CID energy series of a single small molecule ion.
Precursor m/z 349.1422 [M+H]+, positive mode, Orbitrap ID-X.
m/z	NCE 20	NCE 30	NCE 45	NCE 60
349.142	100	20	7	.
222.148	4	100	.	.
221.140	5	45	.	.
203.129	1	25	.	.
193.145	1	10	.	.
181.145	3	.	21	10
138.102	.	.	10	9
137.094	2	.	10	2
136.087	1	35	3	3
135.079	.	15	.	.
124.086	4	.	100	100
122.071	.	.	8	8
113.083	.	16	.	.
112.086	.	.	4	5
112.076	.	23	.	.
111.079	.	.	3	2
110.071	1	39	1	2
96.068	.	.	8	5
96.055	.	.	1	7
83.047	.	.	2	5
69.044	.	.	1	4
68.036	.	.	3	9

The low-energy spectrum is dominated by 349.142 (C17H22ClN4O2+), the high-energy spectrum by 124.086 (C6H10N3+).
1. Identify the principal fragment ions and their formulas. 221.140 C11H17N4O+, 203.129 C11H15N4+, 181.145 C9H17N4+, 136.087 C7H10N3+, 135.079 C7H9N3+, 124.086 C6H10N3+, 113.083 C6H11NO+, 112.076 C6H10NO+
2. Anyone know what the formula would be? C17H21ClN4O2
3. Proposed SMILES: CCn1ccnc1N1CCN(C(=O)COc2ccc(Cl)cc2)CC1
